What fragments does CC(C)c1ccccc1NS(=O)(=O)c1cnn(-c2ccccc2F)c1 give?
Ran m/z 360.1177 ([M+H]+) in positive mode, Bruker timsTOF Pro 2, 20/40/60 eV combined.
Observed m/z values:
mz 108.0373 abund 6, mz 109.0327 abund 12, mz 120.0813 abund 42 "C8H10N+", mz 135.0484 abund 19, mz 135.1048 abund 8 "C9H13N+", mz 161.0514 abund 17 "C9H6FN2+", mz 162.0594 abund 69, mz 360.1187 abund 100 "C18H19FN3O2S+"
